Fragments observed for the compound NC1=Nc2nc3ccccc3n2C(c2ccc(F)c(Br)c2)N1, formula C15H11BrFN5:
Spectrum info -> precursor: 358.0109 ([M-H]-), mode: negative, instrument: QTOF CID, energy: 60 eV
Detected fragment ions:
- > 30 %: 132.0569, 157.0522 [C8H5N4-]
- ≤ 5 %: 133.0663, 216.0547
CCS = 171.4
